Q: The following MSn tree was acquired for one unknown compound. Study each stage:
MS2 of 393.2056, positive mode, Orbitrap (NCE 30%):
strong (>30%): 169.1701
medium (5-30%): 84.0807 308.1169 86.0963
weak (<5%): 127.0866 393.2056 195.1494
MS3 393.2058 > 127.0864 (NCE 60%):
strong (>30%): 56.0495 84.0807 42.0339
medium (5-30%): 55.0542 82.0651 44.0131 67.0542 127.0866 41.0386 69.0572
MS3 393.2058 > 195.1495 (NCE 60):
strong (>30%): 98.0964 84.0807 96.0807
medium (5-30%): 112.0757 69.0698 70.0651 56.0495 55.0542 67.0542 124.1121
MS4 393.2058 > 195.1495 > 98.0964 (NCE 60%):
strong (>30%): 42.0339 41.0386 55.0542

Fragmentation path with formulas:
C20H30ClN4O2+ -(C14H19ClN2O)-> C6H11N2O+
C20H30ClN4O2+ -(C9H11ClN2O)-> C11H19N2O+ -(C5H7NO)-> C6H12N+
{"adduct": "[M+H]+", "formula": "C20H29ClN4O2", "smiles": "O=C(NCCNC(=O)N1CCCC1CN1CCCCC1)c1ccccc1Cl"}
